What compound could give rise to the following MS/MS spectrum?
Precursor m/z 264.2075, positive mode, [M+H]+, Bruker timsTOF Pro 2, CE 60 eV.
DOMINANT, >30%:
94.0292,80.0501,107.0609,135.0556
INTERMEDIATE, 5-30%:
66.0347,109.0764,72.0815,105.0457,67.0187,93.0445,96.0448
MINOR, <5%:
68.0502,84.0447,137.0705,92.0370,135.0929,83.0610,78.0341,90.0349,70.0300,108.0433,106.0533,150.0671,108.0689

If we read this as [M+H]+, the neutral should be 264.2075 - 1.0073 = 263.2002 Da.
The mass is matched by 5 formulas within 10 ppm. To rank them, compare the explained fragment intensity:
C15H25N3O +1.8 ppm, 99%
C8H22FN9 +7.6 ppm, 20%
C13H30NO2P -4.5 ppm, 5%
C14H30ClNO -5.2 ppm, 3%
C12H26FN3O2 -2.6 ppm, 2%
The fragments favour C15H25N3O (+1.8 ppm; RDBE 5).
Subformula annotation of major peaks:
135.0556 C7H7N2O+, loss of C8H19N
109.0764 C6H9N2+, loss of C9H17NO
107.0609 C6H7N2+, loss of C9H19NO
105.0457 C6H5N2+, loss of C9H21NO
96.0448 C5H6NO+, loss of C10H20N2
93.0445 C5H5N2+, loss of C10H21NO
80.0501 C5H6N+, loss of C10H20N2O
72.0815 C4H10N+, loss of C11H16N2O
68.0502 C4H6N+, loss of C11H20N2O
Conclusion: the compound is c1(C)ncc(C(=O)N(CCCC)C(C)CC)c(C)n1, formula C15H25N3O.
